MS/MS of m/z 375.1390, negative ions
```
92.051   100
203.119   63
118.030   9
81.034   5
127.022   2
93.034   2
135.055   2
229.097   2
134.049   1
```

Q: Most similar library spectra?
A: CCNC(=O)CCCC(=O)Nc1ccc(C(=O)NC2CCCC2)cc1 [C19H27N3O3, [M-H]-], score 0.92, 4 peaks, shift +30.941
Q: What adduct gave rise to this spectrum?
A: [M-H]-
Q: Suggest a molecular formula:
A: C19H24N2O4S
Q: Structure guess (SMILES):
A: c1cc(C(=O)NC2CCCC2)ccc1NC(=O)CC1(C(=O)O)CCSC1
Q: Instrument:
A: Bruker timsTOF Pro 2
Q: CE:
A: 60 eV
Q: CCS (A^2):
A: 202.6
